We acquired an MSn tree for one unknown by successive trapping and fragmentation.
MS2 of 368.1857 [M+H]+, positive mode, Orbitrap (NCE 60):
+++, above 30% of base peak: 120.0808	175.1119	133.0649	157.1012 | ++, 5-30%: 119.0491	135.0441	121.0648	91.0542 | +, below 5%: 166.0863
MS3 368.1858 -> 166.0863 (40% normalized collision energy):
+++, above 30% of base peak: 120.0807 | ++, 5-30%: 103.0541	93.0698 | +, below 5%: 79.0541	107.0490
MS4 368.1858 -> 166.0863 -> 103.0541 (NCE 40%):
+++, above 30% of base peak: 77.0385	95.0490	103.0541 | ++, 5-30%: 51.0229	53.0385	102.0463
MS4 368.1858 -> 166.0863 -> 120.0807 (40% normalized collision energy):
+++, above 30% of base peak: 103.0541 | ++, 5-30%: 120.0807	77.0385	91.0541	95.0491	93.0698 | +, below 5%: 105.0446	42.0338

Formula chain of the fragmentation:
C22H26NO4+ -(C13H14O2)-> C9H12NO2+ -(CH5NO2)-> C8H7+
C22H26NO4+ -(C13H14O2)-> C9H12NO2+ -(CH2O2)-> C8H10N+
Identify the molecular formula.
C22H25NO4
Which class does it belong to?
Organic acids and derivatives / Carboxylic acids and derivatives
2D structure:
CC1(C)CCc2cc(CC(=O)NC(Cc3ccccc3)C(=O)O)ccc2O1
